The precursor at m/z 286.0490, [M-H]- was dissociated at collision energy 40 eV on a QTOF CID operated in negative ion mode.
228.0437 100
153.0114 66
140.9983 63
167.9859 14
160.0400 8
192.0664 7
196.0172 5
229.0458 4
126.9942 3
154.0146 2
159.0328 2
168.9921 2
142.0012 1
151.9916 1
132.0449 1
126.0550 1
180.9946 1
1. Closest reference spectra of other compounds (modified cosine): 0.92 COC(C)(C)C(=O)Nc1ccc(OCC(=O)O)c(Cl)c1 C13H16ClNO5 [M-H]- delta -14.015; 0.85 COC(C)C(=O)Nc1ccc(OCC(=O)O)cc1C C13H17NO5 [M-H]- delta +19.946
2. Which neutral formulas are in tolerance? C12H14ClNO5 (+0.8 ppm), C13H10ClN5O (-3.9 ppm), C10H13N3O5S (-4.6 ppm), C16H14ClNS (+9.5 ppm); 43 CHNOPSFCl formulas within 10 ppm
3. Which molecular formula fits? C12H14ClNO5
4. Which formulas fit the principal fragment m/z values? 228.0437 C10H11ClNO3-, 167.9859 C7H3ClNO2-, 153.0114 C8H6ClO-
5. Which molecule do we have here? 2-[2-chloro-4-(2-methoxypropanamido)phenoxy]acetic acid
6. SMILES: COC(C)C(=O)Nc1ccc(OCC(=O)O)c(Cl)c1
